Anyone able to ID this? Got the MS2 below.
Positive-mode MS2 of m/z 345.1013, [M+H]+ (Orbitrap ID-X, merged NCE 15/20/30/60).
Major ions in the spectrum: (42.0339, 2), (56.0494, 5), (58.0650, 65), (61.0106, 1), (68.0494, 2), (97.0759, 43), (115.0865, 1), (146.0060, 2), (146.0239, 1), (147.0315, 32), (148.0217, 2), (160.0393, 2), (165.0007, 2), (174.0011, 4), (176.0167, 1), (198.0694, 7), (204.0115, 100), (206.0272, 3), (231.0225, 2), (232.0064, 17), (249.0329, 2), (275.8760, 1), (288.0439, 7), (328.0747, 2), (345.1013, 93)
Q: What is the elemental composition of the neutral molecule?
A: C16H16N4O3S
Q: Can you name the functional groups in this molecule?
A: secondary amine; benzene ring; thiazole
Q: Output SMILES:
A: CNC(C)Cc1noc(-c2cnc(-c3ccc4c(c3)OCO4)s2)n1
